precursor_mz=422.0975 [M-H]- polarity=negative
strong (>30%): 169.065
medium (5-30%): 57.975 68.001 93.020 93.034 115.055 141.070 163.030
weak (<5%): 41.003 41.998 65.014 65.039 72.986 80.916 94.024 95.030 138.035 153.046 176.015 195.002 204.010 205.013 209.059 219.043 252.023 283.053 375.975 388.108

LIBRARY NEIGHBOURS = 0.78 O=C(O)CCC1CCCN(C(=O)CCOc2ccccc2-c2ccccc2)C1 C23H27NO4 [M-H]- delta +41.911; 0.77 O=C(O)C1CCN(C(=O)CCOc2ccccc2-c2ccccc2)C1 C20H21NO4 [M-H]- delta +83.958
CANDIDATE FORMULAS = C18H17N9S2 (-0.1 ppm), C22H18FN3O3S (-1.2 ppm), C20H12F3N7O (-1.8 ppm), C11H23F2N5O6S2 (-2.4 ppm), C13H17F3N7O4P (+3.8 ppm); 106 CHNOPSFCl formulas within 5 ppm
FORMULA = C22H18FN3O3S
FRAGMENTS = 93.034 C6H5O-, 68.001 C2N2O-, 41.998 CNO-
GROUPS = amide; benzene ring; aryl fluoride
SMILES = O=C(COc1ccccc1-c1ccccc1)NNC(=S)NC(=O)c1ccc(F)cc1
INSTRUMENT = Orbitrap ID-X, MSn scans merged into one pseudo-MS2
COLLISION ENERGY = merged NCE 20/30/40/60
